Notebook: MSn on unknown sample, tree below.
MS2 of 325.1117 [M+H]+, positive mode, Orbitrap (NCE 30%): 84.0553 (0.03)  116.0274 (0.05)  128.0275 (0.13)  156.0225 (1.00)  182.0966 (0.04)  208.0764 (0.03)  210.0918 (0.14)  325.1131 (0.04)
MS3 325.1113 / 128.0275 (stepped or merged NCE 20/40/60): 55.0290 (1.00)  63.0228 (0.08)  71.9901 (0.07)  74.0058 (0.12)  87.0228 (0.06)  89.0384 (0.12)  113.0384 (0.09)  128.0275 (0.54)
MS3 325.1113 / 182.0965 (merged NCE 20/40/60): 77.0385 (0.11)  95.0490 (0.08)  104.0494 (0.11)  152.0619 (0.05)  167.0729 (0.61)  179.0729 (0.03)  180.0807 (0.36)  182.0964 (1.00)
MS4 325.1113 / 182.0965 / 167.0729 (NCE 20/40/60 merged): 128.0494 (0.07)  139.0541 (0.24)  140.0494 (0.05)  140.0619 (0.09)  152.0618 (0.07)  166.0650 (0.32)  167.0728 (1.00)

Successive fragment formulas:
C17H17N4OS+, minus C13H11NO gives C4H6N3S+
C17H17N4OS+, minus C4H5N3OS gives C13H12N+, minus CH3 gives C12H9N+
FORMULA: C17H16N4OS
SMILES: Cn1cnnc1SCC(=O)N(c1ccccc1)c1ccccc1
